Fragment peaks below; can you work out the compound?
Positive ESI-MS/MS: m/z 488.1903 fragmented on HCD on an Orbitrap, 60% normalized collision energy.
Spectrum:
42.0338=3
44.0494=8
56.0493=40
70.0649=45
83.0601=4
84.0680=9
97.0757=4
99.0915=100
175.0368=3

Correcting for [M+H]+, the parent compound comes out at 488.1903 - 1.0073 = 487.1830 Da.
Candidates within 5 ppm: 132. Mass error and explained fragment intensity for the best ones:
C21H29Cl2F2N7 +0.1 ppm, 100%
C24H24F3N5O3 -0.2 ppm, 100%
C19H30N5O8P -0.4 ppm, 100%
C18H26FN7O8 +0.7 ppm, 100%
C20H30ClN5O7 -0.7 ppm, 100%
No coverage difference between C24H24F3N5O3 and C21H29Cl2F2N7 was observed; formula = C24H24F3N5O3 (-0.2 ppm, RDBE 14).
Fragment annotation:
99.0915 C5H11N2+, loss of C19H14F3N3O3
97.0757 C5H9N2+, loss of C19H16F3N3O3
84.0680 C4H8N2+, loss of C20H17F3N3O3
83.0601 C4H7N2+, loss of C20H18F3N3O3
70.0649 C4H8N+, loss of C20H17F3N4O3
56.0493 C3H6N+, loss of C21H19F3N4O3
44.0494 C2H6N+, loss of C22H19F3N4O3
Substructures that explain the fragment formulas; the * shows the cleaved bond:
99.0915 *CN1CCNCC1
97.0757 *CN1CCNCC1
84.0680 *N1CCNCC1
83.0601 *N1CCNCC1
Taken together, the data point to Cc1cc(-c2nc(CN3CCNCC3)no2)cc2c1C(=O)N(Cc1ccc(OC(F)(F)F)cc1)C2 (C24H24F3N5O3).
